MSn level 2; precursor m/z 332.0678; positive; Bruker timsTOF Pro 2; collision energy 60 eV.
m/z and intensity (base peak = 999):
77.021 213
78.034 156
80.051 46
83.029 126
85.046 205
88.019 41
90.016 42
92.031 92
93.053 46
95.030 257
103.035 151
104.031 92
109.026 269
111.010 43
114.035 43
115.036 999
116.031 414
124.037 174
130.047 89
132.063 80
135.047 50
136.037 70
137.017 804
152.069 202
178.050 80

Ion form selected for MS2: [M+H]+
Mass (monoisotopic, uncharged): 331.0602
Interpret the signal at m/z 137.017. C6H5N2S+
Which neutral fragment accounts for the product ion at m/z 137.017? C7H8F3NO2
Molecular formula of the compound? C13H12F3N3O2S
Anyone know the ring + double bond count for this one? 8
Suggested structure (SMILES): O=C(c1nc2cnccc2s1)N1CCCC(O)(C(F)(F)F)C1
